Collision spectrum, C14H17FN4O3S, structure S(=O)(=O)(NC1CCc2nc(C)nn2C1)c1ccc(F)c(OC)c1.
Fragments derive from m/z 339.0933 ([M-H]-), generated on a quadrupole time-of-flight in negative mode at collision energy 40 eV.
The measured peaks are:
(339.0933,23) C14H16FN4O3S-
(204.0142,100) C7H7FNO3S-
(189.0034,21) C7H6FO3S-
(188.9902,58)
(174.9874,69) C6H4FO3S-
(151.0993,6) C7H11N4-
(149.0838,5) C7H9N4-
(140.0530,4)
(127.0199,87)
(125.0406,15) C7H6FO-
(125.0289,28)
(111.0243,15)
(110.0169,13)
(96.0578,5)
